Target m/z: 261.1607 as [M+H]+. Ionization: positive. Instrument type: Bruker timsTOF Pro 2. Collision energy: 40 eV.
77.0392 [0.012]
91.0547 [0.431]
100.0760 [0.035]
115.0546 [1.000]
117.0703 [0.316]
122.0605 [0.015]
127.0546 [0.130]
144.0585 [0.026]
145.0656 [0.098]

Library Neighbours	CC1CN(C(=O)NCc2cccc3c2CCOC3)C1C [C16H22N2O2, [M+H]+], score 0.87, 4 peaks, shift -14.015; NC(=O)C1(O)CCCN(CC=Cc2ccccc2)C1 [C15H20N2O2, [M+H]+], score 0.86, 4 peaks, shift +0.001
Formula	C15H20N2O2
Fragments	145.0656 C10H9O+; 127.0546 C10H7+; 117.0703 C9H9+; 115.0546 C9H7+; 91.0547 C7H7+
Diagnostic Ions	91.0547 = benzyl/tropylium
Rdbe	7
Groups	urea; benzene ring; alkyne
Smiles	C#CCOc1ccccc1CNC(=O)N(C)C(C)C
Name	3-methyl-1-{[2-(prop-2-yn-1-yloxy)phenyl]methyl}-3-(propan-2-yl)urea
